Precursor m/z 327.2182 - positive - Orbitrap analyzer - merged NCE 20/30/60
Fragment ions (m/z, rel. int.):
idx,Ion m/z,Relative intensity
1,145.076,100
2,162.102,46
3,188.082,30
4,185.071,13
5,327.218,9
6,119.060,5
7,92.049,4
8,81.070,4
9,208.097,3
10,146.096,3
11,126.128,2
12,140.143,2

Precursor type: [M+H]+. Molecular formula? C19H26N4O. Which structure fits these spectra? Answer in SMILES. CC(NC(=O)NC1CCC2CCCC2C1)c1nc2ccccc2[nH]1.
